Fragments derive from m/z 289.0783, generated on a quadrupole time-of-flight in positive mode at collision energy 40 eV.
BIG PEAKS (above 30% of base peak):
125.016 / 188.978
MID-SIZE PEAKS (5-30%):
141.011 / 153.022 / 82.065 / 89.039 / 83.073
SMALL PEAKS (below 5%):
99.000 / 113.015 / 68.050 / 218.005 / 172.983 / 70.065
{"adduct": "[M+H]+", "formula": "C12H17ClN2O2S", "rdbe": "5", "smiles": "Cc1ccc(S(=O)(=O)N2CCC(CN)C2)c(Cl)c1"}
